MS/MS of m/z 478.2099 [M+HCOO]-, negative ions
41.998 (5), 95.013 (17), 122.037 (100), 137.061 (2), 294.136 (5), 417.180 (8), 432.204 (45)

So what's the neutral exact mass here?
433.2114
Candidate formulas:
C24H27N5O3 (+0.7 ppm), C16H37ClFN5OS2 (+1.1 ppm), C20H36Cl2F3NO (-2.1 ppm); 55 CHNOPSFCl formulas within 5 ppm
Proposed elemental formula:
C24H27N5O3
Predicted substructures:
amide, methoxy, tertiary amine, benzene ring, piperazine
SMILES:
N1(C)CCN(c2ccc(-c3ccc(NC(=O)c4cc(OC)cc(OC)c4)cc3)nn2)CC1
Instrument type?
Orbitrap ID-X, MSn scans merged into one pseudo-MS2
Collision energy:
merged NCE 15/20/40/60
